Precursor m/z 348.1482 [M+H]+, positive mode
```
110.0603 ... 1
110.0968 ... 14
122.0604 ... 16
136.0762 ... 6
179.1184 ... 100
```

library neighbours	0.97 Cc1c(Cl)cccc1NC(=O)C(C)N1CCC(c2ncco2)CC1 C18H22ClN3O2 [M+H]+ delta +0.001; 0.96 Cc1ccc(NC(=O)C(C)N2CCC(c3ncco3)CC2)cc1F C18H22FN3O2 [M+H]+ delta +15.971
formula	C18H22ClN3O2
fragments	179.1184 C10H15N2O+; 136.0762 C8H10NO+; 122.0604 C7H8NO+; 110.0968 C7H12N+
smiles	O=C(Nc1ccc(Cl)cc1C)C(C)N1CCC(c2ncco2)CC1
name	N-(4-chloro-2-methylphenyl)-2-[4-(1,3-oxazol-2-yl)piperidin-1-yl]propanamide
instrument	Bruker timsTOF Pro 2
collision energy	40 eV
ccs	185.3
